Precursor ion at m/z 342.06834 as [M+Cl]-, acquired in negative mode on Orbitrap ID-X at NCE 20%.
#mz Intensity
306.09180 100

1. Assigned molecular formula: C14H17N3O3S
2. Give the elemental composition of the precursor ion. C14H17ClN3O3S-
3. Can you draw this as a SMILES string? COC(=O)c1cnc(NCCCNC(C)=O)c2ccsc12
